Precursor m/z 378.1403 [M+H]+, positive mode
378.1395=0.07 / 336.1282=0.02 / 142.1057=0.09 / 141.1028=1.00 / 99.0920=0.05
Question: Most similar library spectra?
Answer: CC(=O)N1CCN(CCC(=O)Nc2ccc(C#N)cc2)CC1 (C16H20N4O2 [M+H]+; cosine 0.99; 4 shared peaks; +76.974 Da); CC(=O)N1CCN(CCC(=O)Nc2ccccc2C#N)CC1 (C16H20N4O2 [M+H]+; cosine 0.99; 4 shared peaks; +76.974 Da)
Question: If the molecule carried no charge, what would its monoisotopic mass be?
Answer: 377.1322
Question: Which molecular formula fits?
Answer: C17H20FN5O2S
Question: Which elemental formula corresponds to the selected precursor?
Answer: C17H21FN5O2S+
Question: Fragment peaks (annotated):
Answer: 141.1028 C7H13N2O+, 99.0920 C5H11N2+
Question: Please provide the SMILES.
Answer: CC(=O)N1CCN(Cc2nnc(C(=O)NCc3ccc(F)cc3)s2)CC1
Question: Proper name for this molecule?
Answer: 5-[(4-acetylpiperazin-1-yl)methyl]-N-[(4-fluorophenyl)methyl]-1,3,4-thiadiazole-2-carboxamide
Question: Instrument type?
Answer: Bruker timsTOF Pro 2
Question: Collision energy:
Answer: 20 eV
Question: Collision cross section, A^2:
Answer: 202.0
